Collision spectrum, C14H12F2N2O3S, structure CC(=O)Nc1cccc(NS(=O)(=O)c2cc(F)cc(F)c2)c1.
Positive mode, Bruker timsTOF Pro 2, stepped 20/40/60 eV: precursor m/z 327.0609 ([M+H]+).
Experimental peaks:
80.050;68 81.034;3 81.057;26 94.065;3 107.061;23 108.045;8 108.069;53 122.061;8 149.072;15 150.079;17 250.037;3 267.039;3 285.050;37 309.050;2 327.061;100
CCS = 170.9
